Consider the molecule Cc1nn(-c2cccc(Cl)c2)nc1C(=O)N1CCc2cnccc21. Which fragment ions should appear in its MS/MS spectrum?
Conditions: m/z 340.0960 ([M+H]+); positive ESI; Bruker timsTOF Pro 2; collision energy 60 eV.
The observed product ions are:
minor (below 5%): 164.0270, 121.0766 [C7H9N2+], 72.9848, 156.0559 [C9H6N3+], 88.0187 [C6H2N+]
moderate (5-30%): 115.0297 [C7H3N2+], 116.0366 [C7H4N2+], 123.0001, 137.0155, 119.0609 [C7H7N2+], 102.0461, 75.0238 [C6H3+], 139.0063, 101.0393, 128.0499
major (above 30% of base peak): 151.0061, 111.0001 [C6H4Cl+], 220.0276 [C10H7ClN3O+], 99.0003, 123.9955
